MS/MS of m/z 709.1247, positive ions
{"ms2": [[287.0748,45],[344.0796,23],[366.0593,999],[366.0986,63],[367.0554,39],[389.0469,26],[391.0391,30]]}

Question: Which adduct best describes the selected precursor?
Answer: [2M+Na]+
Question: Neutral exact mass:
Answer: 343.0690
Question: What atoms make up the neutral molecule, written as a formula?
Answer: C15H15F2NO4S
Question: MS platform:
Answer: Bruker timsTOF Pro 2
Question: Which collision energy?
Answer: stepped 20/40/60 eV
Question: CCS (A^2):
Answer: 234.9
